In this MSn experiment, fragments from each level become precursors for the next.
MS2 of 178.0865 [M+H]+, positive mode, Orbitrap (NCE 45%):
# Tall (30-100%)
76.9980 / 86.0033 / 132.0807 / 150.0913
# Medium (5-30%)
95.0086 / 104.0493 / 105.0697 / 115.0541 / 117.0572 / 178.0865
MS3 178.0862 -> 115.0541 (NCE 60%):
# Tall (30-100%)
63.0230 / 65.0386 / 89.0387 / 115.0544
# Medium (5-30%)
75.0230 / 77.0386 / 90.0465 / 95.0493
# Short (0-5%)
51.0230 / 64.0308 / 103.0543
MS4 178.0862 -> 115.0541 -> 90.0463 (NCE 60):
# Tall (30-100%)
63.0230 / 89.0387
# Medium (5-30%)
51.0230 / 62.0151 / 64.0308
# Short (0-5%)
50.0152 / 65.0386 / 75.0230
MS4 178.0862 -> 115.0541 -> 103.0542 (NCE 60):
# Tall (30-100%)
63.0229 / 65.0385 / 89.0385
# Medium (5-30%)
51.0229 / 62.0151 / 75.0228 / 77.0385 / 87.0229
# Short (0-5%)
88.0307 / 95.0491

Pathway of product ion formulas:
C10H12NO2+ -(CH5NO2)-> C9H7+ -(C2H)-> C7H6+
C10H12NO2+ -(CH5NO2)-> C9H7+ -(C)-> C8H7+
- Which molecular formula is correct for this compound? C10H11NO2
- Compound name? 5,6,7,8-tetrahydroquinoline-2-carboxylic acid
- SMILES: O=C(O)c1ccc2c(n1)CCCC2
